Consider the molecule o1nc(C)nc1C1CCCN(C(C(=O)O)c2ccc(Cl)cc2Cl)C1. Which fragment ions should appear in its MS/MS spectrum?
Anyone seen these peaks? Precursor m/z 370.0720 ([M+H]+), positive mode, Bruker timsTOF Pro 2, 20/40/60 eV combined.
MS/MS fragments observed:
large, over 30% at m/z 111.000, 146.977, 168.113, 174.971, 202.966, 370.073.
medium, 5 to 30% at m/z 75.023, 84.081, 139.005, 139.087, 167.998, 324.066.
